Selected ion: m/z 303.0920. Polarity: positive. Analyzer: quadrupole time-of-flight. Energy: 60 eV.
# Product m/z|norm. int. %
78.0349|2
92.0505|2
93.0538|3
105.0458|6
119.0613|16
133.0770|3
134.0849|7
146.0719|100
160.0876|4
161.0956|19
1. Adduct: [M+H]+
2. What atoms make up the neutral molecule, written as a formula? C14H14N4O2S
3. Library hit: N-(1,2-dimethyl-1H-1,3-benzodiazol-5-yl)pyridine-3-sulfonamide
4. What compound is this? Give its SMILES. Cc1nc2cc(NS(=O)(=O)c3cccnc3)ccc2n1C
